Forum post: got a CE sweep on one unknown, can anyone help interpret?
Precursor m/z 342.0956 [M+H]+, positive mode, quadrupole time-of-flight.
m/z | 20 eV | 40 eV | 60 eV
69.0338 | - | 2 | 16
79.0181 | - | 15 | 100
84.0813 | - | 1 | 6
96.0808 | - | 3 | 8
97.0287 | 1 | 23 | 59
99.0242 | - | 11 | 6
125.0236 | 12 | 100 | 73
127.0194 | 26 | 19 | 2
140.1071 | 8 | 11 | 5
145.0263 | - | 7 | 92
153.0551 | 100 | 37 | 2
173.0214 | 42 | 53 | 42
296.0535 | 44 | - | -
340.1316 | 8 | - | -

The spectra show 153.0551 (C8H9O3+) as the strongest signal at low energy, with 79.0181 (C5H3O+) taking its place at high energy.
Question: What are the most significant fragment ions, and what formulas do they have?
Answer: 296.0535 C14H9F3NO3+, 173.0214 C8H4F3O+, 153.0551 C8H9O3+, 145.0263 C7H4F3+, 125.0236 C6H5O3+, 97.0287 C5H5O2+, 79.0181 C5H3O+, 69.0338 C4H5O+
Question: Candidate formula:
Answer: C16H14F3NO4
Question: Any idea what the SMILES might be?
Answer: CCOC(=O)c1ccc(CNC(=O)c2ccccc2C(F)(F)F)o1
